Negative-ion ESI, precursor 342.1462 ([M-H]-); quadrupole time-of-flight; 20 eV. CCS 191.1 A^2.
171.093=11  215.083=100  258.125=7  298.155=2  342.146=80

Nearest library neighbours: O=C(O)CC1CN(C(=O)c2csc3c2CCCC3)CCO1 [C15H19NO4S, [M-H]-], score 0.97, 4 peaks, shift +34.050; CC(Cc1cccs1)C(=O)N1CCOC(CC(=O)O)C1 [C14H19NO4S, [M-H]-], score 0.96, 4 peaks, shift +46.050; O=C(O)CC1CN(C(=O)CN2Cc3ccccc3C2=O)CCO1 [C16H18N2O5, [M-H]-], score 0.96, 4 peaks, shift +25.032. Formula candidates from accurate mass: C18H21N3O4 (+0.8 ppm), C11H21N9O2S (-1.2 ppm), C14H25F3NO3P (+3.1 ppm), C14H28F2NO2PS (-3.4 ppm), C13H27FNO6P (-7.4 ppm); 52 CHNOPSFCl formulas within 10 ppm. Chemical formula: C18H21N3O4. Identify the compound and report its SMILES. Cc1c(C(=O)N2CCOC(CC(=O)O)C2)cnn1Cc1ccccc1. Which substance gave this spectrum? 2-[4-(1-benzyl-5-methyl-1H-pyrazole-4-carbonyl)morpholin-2-yl]acetic acid.
